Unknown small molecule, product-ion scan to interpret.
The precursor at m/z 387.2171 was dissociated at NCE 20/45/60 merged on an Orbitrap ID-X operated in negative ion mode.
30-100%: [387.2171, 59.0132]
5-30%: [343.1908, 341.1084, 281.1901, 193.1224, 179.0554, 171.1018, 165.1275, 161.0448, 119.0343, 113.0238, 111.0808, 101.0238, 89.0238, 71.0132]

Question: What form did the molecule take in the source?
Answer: [M-H]-
Question: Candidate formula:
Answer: C23H32O5
Question: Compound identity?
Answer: Bimatoprost Acid
Question: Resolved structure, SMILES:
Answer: O=C(O)CCCC=CCC1C(O)CC(O)C1C=CC(O)CCc1ccccc1
